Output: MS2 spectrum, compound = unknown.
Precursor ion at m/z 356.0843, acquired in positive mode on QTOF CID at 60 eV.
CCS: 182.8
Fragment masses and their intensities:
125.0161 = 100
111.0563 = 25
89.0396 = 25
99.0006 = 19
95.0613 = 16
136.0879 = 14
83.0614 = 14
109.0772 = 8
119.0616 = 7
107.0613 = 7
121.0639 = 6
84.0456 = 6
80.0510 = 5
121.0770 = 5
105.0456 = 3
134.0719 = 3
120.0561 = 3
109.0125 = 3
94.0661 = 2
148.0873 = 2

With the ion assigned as [M+H]+, the free molecule has mass 356.0843 - 1.0073 = 355.0770.
Mass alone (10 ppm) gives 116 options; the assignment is C15H18ClN3O3S, error +3.6 ppm, RDBE 8.
Assign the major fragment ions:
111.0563 C5H7N2O+, loss of C10H12ClNO2S
109.0772 C6H9N2+, loss of C9H10ClNO3S
95.0613 C5H7N2+, loss of C10H12ClNO3S
89.0396 C7H5+, loss of C8H14ClN3O3S
83.0614 C4H7N2+, loss of C11H12ClNO3S
Which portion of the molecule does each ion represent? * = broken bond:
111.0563 *OC(*)c1cnn(C)c1
95.0613 *C(*)c1cnn(C)c1
89.0396 *c1cccc(*)c1C
83.0614 *c1cnn(C)c1
Taken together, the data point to c1(C)c(Cl)cccc1S(=O)(=O)NC1CCOC1c1cnn(C)c1 (C15H18ClN3O3S).
